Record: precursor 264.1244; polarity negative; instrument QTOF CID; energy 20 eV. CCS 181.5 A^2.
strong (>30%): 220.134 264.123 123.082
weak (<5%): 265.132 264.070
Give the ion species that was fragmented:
[M-H]-
Neutral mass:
265.1314
Formula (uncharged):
C14H19NO4
In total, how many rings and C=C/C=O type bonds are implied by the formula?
6
Top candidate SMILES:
CCc1cc(C(=O)N2CCC(C(=O)O)C2)oc1CC
